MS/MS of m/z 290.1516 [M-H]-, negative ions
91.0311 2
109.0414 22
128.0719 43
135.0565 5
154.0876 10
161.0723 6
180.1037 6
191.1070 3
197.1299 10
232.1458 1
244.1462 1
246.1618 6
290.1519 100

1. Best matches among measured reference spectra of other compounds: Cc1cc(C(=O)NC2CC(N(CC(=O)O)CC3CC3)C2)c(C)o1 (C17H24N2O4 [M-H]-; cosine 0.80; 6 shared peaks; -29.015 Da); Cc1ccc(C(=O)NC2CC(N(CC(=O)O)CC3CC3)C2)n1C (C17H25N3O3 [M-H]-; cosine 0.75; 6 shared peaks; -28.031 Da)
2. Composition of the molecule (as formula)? C15H21N3O3
3. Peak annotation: 197.1299 C10H17N2O2-; 180.1037 C10H14NO2-; 154.0876 C8H12NO2-; 128.0719 C6H10NO2-; 109.0414 C5H5N2O-
4. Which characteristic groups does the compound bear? carboxylic acid, amide, tertiary amine
5. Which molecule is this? 2-[(cyclopropylmethyl)[3-(1H-pyrrole-2-amido)cyclobutyl]amino]acetic acid
6. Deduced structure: O=C(O)CN(CC1CC1)C1CC(NC(=O)c2ccc[nH]2)C1
7. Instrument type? Bruker timsTOF Pro 2
8. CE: 20/40/60 eV combined
9. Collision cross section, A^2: 169.2
